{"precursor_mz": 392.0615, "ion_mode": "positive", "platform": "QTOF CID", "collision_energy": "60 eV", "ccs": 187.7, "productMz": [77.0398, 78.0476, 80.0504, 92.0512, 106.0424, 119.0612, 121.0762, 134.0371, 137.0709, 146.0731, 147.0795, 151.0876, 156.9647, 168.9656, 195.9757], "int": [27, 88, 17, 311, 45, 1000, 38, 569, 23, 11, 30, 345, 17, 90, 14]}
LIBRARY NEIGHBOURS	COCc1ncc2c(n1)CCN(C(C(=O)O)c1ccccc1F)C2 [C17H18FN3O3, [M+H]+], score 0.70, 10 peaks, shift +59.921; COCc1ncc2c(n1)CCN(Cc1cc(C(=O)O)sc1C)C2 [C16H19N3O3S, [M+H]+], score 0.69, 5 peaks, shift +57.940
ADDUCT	[M+H]+
NEUTRAL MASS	391.0532
FORMULA	C17H18BrN3O3
FRAGMENTS	168.9656 C7H6Br+, 151.0876 C8H11N2O+, 119.0612 C7H7N2+
SMILES	COCc1ncc2c(n1)CCN(C(C(=O)O)c1cccc(Br)c1)C2
